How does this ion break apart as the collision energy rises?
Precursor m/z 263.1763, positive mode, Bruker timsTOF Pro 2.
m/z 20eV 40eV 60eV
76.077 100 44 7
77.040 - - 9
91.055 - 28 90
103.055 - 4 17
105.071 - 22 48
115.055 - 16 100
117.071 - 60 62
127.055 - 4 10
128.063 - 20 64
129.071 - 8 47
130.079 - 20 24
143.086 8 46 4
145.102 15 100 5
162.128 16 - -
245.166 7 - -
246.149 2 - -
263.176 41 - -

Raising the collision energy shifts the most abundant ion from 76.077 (C3H10NO+) to 115.055 (C9H7+).
ADDUCT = [M+H]+
FRAGMENTS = 162.128 C11H16N+; 145.102 C11H13+; 143.086 C11H11+; 130.079 C10H10+; 129.071 C10H9+; 128.063 C10H8+; 127.055 C10H7+; 117.071 C9H9+
FORMULA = C15H22N2O2
SMILES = CC1(CNC(=O)NCCCO)Cc2ccccc2C1
